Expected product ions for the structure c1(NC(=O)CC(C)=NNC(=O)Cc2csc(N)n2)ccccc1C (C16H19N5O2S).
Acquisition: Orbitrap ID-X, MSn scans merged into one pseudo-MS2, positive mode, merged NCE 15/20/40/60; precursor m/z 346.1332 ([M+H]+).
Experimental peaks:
strong (>30%): 141.012 [C5H5N2OS+] 239.060 [C9H11N4O2S+] 113.017 [C4H5N2S+]
medium (5-30%): 98.990 188.118 [C11H14N3+] 70.995 55.018 114.001 86.006 [C3H4NS+] 44.979 99.055 [C4H7N2O+] 82.029 [C4H4NO+]
